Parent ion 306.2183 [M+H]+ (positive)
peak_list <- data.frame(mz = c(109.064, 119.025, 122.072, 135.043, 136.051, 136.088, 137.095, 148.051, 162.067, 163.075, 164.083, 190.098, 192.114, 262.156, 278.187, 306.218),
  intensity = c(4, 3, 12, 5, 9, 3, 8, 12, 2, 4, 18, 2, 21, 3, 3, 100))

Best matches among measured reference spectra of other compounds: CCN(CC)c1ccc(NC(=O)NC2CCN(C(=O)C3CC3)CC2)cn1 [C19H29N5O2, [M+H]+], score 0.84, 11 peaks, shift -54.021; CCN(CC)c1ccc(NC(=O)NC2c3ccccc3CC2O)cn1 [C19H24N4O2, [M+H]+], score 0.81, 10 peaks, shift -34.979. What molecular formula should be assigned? C17H27N3O2. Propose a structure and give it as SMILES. CCN(CC)c1ccc(NC(=O)C2CCOC2C(C)C)cn1. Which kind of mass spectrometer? Bruker timsTOF Pro 2. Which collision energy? 20/40/60 eV combined. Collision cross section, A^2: 183.2.
